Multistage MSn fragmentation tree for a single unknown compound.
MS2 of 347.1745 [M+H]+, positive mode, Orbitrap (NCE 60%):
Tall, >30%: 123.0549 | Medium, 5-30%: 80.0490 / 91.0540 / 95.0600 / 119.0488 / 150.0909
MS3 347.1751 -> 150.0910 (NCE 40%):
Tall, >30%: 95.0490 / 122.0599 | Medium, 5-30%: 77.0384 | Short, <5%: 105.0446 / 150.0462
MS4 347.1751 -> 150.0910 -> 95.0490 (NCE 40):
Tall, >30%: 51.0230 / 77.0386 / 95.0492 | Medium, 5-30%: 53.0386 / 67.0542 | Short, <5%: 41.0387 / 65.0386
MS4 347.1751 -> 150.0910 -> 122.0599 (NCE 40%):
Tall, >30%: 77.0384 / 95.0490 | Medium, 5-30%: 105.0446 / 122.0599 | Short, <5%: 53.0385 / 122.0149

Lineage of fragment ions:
C22H23N2O2+ -(C13H11NO)-> C9H12NO+ -(C3H5N)-> C6H7O+
C22H23N2O2+ -(C13H11NO)-> C9H12NO+ -(C2H4)-> C7H8NO+
{"formula": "C22H22N2O2", "smiles": "c1(C(=O)NC(Cc2ccccc2)c2ccc(OCC)cc2)ccncc1", "name": "N-[1-(4-ethoxyphenyl)-2-phenylethyl]isonicotinamide"}
